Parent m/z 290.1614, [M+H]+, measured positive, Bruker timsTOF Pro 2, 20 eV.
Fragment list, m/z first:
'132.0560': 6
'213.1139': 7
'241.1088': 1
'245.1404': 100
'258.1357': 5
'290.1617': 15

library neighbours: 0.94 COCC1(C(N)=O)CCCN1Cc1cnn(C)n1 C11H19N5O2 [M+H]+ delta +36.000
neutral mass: 289.1539
candidate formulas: C14H19N5O2 (+0.9 ppm), C9H22F3N5S (-2.3 ppm), C12H18F3N5 (+9.3 ppm); 12 CHNOPSFCl formulas within 10 ppm
formula: C14H19N5O2
rdbe: 8
smiles: c1(CN2CCCC2(COC)C(N)=O)cn2cccnc2n1
